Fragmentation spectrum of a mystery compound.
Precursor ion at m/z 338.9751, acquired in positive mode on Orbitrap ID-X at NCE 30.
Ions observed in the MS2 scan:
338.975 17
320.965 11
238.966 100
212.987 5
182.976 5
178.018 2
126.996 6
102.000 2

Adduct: [M+H]+
Formula: C14H8Cl2N2O2S
Smiles: O=C(Nc1nccs1)c1ccc(-c2ccc(Cl)cc2Cl)o1
